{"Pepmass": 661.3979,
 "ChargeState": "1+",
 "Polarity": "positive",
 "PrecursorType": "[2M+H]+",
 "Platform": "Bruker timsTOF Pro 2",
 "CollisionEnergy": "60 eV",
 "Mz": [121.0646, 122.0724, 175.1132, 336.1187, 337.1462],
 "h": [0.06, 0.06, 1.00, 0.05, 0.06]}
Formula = C19H26N2O3
Fragments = 175.1132 C12H15O+; 121.0646 C8H9O+
Smiles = COc1ccc(C2(C(=O)N3CCN(C(C)=O)CC3)CCCC2)cc1
